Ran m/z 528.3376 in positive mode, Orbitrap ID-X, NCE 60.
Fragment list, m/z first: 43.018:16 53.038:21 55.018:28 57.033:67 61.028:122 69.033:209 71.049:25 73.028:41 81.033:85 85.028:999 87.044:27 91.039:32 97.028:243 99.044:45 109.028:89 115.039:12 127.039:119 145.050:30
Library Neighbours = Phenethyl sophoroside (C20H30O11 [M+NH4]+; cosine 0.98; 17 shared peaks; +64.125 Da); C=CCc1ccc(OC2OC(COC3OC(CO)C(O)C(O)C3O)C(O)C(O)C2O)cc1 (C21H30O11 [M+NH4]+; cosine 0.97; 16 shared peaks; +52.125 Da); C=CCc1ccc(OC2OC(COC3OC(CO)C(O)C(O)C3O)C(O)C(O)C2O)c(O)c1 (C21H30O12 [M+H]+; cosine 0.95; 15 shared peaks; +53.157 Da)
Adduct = [M+NH4]+
Neutral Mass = 510.3040
Formula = C24H46O11
Fragments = 97.028 C5H5O2+; 85.028 C4H5O2+; 69.033 C4H5O+
Class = Fatty acyl glycosides
Smiles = CCCCCCCCCCCCOC1OC(CO)C(OC2OC(CO)C(O)C(O)C2O)C(O)C1O
